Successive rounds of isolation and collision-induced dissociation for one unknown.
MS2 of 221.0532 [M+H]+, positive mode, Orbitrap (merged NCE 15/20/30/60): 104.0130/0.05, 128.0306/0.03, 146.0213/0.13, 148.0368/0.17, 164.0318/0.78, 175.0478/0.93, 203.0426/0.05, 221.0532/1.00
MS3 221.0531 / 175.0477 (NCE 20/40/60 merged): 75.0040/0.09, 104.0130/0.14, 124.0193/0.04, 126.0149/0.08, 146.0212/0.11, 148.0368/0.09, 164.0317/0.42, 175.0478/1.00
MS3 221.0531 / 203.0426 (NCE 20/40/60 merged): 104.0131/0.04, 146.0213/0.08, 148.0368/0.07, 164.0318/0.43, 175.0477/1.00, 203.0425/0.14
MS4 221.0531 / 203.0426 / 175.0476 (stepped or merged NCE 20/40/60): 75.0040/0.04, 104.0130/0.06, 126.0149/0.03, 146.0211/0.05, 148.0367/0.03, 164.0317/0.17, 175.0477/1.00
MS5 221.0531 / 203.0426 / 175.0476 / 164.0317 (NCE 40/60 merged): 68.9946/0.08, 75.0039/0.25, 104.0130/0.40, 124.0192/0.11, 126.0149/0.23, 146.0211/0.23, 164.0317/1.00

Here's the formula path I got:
C8H8F3N2O2+, minus CH2O2 gives C7H6F3N2+
C8H8F3N2O2+, minus H2O gives C8H6F3N2O+, minus CO gives C7H6F3N2+
Neutral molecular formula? C8H7F3N2O2. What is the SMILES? O=C(O)CNc1ccc(C(F)(F)F)cn1.
